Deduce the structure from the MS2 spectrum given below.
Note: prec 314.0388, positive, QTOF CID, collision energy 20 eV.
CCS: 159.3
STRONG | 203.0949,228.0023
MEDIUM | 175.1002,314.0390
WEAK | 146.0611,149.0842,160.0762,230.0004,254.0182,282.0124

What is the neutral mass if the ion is [M+H]+? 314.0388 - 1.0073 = 313.0315 Da.
Elemental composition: C13H16BrNO3, +0.5 ppm, RDBE 6.
Working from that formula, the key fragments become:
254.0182 C11H13BrNO+, loss of C2H4O2
228.0023 C9H11BrNO+, loss of C4H6O2
203.0949 C12H13NO2+, loss of CH4BrO
175.1002 C11H13NO+, loss of C2H4BrO2
160.0762 C10H10NO+, loss of C3H7BrO2
Spectrum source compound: COC(C)C(=O)N1CC(C)Oc2ccc(Br)cc21, C13H16BrNO3.
